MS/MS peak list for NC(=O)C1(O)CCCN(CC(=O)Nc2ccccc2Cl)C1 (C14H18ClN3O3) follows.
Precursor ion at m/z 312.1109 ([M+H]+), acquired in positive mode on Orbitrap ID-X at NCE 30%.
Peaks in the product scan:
112.076  14; 139.087  26; 157.097  100; 312.112  5
